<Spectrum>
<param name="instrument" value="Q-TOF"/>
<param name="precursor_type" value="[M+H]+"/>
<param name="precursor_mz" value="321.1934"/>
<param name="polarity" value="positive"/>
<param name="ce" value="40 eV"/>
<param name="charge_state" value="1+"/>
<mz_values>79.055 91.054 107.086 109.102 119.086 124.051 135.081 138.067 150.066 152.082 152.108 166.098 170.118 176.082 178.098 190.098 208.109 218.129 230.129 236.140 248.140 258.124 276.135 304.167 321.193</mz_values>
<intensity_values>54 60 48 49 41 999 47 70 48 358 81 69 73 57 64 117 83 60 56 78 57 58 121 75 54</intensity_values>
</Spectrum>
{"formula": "C16H24N4O3", "smiles": "CCOc1cncc(N2CCC(C3OCCC3C(N)=O)CC2)n1"}
